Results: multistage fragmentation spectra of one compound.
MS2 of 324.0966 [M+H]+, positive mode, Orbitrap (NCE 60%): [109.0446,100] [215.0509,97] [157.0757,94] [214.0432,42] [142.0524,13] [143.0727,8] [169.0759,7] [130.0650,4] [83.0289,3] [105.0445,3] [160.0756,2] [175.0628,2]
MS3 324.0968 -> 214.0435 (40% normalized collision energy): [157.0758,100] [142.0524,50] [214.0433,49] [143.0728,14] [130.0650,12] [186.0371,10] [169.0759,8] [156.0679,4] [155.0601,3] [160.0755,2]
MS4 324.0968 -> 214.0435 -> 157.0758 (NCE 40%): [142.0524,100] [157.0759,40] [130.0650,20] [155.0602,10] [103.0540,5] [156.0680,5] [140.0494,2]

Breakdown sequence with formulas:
C18H15FN3S+ -(C7H7F)-> C11H8N3S+
Formula	C18H14FN3S
Smiles	Cc1cc2nnc(SCc3ccccc3F)n2c2ccccc12
